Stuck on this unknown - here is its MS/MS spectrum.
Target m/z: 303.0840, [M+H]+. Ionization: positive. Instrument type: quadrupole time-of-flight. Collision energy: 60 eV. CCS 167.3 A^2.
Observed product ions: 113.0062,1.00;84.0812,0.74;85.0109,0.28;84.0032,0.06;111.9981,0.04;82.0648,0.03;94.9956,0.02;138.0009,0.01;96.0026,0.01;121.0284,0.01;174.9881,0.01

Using [M+H]+, the arithmetic 303.0840 - 1.0073 gives 302.0767 Da for M.
Accurate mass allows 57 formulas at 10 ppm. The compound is C12H18N2O3S2 (+2.8 ppm, 5 rings plus double bonds).
Fragments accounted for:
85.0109 C4H5S+, loss of C8H14N2O3S
84.0812 C5H10N+, loss of C7H9NO3S2; tetrahydropyridinium (piperidine type)
84.0032 C4H4S+, loss of C8H15N2O3S
These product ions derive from C1CNCC(C(=O)NCc2ccc(S(C)(=O)=O)s2)C1, molecular formula C12H18N2O3S2.
